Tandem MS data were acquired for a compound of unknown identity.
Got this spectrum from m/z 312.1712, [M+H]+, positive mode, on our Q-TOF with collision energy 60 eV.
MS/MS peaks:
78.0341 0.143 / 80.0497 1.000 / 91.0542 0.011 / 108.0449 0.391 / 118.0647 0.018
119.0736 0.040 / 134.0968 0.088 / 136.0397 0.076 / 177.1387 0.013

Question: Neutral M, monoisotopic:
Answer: 311.1634
Question: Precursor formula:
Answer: C18H22N3O2+
Question: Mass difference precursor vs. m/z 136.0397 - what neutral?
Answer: C11H16N2
Question: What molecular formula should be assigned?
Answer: C18H21N3O2
Question: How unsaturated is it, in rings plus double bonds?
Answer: 10
Question: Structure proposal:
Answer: N1(C(=O)Cn2ccccc2=O)CCN(c2ccccc2C)CC1
Question: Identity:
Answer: 1-{2-[4-(2-methylphenyl)piperazin-1-yl]-2-oxoethyl}-1,2-dihydropyridin-2-one
